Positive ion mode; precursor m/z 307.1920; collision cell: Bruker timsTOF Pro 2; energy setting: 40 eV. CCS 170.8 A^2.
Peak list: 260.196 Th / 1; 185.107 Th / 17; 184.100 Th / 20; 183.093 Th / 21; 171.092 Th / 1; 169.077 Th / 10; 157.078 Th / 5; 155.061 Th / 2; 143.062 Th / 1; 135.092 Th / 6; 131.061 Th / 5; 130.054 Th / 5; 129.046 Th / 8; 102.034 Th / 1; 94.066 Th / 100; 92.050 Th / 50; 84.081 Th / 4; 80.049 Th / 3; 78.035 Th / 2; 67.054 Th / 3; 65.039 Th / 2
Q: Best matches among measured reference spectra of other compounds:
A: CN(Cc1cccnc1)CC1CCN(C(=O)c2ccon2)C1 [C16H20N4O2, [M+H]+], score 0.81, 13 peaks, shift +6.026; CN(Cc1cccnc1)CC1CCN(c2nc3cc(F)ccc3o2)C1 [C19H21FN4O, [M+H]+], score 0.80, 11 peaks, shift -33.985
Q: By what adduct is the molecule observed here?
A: [M+H]+
Q: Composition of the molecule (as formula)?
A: C19H22N4
Q: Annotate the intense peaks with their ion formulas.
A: 185.107 C12H13N2+; 184.100 C12H12N2+; 183.093 C12H11N2+; 94.066 C6H8N+; 92.050 C6H6N+
Q: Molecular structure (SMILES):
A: CN(Cc1cccnc1)CC1CCN(c2ccc(C#N)cc2)C1
